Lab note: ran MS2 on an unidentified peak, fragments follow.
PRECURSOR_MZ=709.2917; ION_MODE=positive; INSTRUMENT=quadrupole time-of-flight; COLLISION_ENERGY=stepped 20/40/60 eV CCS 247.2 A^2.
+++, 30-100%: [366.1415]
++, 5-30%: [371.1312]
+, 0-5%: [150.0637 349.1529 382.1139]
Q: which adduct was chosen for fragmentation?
[2M+Na]+
MolecularFormula:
C16H20F3N3O2
2D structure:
CN(C)c1ccc(C(F)(F)F)cc1NC(=O)C1CCCCC(=O)N1
